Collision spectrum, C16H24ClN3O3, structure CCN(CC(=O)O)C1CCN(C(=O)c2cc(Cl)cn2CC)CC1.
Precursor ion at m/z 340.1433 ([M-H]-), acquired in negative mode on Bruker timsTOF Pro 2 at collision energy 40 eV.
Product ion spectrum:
strong (>30%): 99.995 [C4H3ClN-]
medium (5-30%): 110.061 [C6H8NO-] 268.118
weak (<5%): 269.128 [C16H17N2O2-] 340.139
Collision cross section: 193.2
